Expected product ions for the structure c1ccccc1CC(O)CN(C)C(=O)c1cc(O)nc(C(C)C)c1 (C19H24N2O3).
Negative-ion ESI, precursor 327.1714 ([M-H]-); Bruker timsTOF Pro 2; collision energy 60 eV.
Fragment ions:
91.0574/0.07 108.0824/1.00 136.0752/0.51 149.0841/0.15 149.0954/0.11 160.0287/0.20 160.0311/0.13 163.0524/0.08
187.0511/0.54 192.0935/0.07 193.0977/0.06 202.0735/0.91 205.0974/0.08 206.0971/0.07 207.1153/0.13 217.0938/0.12
217.0973/0.19 217.1316/0.07 218.1125/0.07
CCS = 188.1
